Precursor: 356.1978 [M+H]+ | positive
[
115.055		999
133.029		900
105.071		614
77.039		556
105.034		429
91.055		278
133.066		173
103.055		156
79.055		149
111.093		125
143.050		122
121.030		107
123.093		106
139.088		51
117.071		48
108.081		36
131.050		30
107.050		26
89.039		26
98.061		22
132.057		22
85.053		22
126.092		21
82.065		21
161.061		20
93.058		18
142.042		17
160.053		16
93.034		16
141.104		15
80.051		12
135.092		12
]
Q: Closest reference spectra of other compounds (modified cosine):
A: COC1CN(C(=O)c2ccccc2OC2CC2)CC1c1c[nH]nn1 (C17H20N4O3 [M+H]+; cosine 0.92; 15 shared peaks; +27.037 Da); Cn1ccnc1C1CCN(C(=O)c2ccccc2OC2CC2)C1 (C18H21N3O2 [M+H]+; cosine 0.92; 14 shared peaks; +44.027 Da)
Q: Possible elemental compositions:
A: C20H25N3O3 (+2.6 ppm), C12H29N5O5S (+4.5 ppm), C15H31FNO5P (-5.2 ppm), C14H30ClN3O5 (+8.8 ppm); 42 CHNOPSFCl formulas within 10 ppm
Q: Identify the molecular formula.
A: C20H25N3O3
Q: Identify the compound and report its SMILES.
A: Cc1nn(C)c(C)c1C1OCCC1NC(=O)c1ccccc1OC1CC1
Q: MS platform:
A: Bruker timsTOF Pro 2
Q: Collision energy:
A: 60 eV
Q: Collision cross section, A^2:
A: 187.4
